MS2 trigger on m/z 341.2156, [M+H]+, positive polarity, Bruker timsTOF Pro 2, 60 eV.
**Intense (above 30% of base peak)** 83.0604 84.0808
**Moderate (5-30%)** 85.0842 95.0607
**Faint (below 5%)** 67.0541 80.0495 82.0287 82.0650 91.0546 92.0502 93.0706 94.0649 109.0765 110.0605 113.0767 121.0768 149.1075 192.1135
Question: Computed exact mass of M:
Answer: 340.2075
Question: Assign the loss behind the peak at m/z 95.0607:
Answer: C12H20F2N2O
Question: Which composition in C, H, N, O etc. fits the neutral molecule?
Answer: C17H26F2N4O
Question: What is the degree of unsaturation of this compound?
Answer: 6
Question: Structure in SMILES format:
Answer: Cn1nccc1C1CCCCN1C(=O)NCC1CCC(F)(F)CC1
